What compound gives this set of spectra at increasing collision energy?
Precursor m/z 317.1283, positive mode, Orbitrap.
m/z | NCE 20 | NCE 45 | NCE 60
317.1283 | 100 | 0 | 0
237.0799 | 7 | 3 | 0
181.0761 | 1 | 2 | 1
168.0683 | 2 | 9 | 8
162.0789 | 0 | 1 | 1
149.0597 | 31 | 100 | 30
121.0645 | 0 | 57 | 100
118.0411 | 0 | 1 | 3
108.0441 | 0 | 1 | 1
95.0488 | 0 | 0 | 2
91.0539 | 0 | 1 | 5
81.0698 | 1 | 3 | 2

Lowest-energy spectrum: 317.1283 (C20H17N2O2+) on top. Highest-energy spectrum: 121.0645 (C8H9O+) on top.
Fragmented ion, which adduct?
[M+H]+
Exercise: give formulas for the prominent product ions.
149.0597 C9H9O2+; 121.0645 C8H9O+
Composition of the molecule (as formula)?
C20H16N2O2
Report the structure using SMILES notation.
CC(=O)Oc1ccc(Cn2cnc3cc4ccccc4cc32)cc1
